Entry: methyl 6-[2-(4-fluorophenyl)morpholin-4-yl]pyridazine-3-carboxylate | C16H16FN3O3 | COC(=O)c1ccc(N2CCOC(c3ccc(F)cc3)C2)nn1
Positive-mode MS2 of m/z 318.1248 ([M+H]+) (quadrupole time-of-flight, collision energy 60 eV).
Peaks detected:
95.029 → 14 "C6H4F+"; 101.039 → 32 "C8H5+"; 109.045 → 100 "C7H6F+"; 115.055 → 13; 121.046 → 19 "C8H6F+"; 122.051 → 13; 133.046 → 90 "C9H6F+"; 139.055 → 14 "C8H8FO+"; 146.053 → 61 "C10H7F+"; 159.061 → 77; 184.057 → 12; 185.065 → 22
Ion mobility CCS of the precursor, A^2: 175.8
